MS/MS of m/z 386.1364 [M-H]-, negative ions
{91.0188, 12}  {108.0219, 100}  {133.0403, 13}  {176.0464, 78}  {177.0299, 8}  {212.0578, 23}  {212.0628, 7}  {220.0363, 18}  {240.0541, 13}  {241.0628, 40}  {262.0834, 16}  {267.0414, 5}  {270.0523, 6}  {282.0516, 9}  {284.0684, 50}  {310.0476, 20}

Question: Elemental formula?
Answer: C19H21N3O6
Question: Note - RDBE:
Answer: 11
Question: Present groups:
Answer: ester, phenol, methoxy, benzene ring, pyrimidine
Question: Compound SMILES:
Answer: COc1cc(C2C(C(=O)OC(C)C)=C(C)Nc3[nH]c(=O)[nH]c(=O)c32)ccc1O
Question: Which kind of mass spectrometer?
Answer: Bruker timsTOF Pro 2
Question: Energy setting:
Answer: 60 eV
Question: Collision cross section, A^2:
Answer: 189.8
